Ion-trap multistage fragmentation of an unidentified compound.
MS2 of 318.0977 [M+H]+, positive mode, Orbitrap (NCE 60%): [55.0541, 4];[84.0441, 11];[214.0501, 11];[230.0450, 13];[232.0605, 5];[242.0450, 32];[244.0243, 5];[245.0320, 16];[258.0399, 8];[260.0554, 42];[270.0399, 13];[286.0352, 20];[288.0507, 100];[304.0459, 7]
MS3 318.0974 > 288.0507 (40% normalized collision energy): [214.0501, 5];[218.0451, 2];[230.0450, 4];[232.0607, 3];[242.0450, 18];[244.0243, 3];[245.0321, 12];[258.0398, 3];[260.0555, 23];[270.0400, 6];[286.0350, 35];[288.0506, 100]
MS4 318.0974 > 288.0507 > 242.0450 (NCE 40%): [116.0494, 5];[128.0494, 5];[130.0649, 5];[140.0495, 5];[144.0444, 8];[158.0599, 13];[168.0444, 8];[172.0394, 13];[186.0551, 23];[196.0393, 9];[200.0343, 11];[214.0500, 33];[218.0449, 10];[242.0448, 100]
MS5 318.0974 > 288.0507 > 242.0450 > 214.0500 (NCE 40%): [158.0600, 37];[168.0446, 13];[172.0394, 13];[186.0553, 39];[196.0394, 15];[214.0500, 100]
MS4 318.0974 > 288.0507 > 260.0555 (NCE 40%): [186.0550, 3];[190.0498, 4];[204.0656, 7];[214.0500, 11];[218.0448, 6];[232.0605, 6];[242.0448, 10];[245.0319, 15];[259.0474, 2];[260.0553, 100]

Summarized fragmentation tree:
C16H16NO6+ -(C2H6)-> C14H10NO6+ -(CH2O2)-> C13H8NO4+ -(CO)-> C12H8NO3+
C16H16NO6+ -(C2H6)-> C14H10NO6+ -(CO)-> C13H10NO5+
Question: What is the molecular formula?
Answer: C16H15NO6
Question: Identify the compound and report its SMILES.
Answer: COc1c(O)ccc2c(=O)c3c(O)cc(O)c(OC)c3n(C)c12
Question: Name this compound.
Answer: buxifoliadine-H
Question: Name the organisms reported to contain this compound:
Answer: Atalantia buxifolia
